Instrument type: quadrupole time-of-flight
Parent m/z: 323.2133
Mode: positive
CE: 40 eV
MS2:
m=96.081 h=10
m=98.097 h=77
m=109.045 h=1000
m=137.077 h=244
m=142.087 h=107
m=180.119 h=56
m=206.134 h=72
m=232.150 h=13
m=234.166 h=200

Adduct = [M+H]+
Formula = C18H27FN2O2
Smiles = c1cc(F)ccc1C(C)CN1CCCC(N(C)CC(=O)O)CC1
